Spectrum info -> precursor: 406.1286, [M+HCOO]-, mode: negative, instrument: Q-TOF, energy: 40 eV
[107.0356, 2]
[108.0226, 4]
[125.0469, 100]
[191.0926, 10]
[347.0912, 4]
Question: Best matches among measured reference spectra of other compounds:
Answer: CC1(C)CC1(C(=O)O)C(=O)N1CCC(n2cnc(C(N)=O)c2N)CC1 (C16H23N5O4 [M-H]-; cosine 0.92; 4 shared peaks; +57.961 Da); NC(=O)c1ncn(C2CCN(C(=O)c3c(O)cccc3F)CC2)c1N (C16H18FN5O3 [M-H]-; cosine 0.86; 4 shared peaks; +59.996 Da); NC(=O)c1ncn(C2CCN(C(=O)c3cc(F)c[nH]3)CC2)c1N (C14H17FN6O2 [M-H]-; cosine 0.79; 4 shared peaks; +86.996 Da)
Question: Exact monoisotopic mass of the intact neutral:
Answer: 361.1306
Question: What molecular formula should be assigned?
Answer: C17H20ClN5O2
Question: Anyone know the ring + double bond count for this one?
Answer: 10
Question: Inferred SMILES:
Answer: Cc1ccc(C(=O)N2CCC(n3cnc(C(N)=O)c3N)CC2)c(Cl)c1
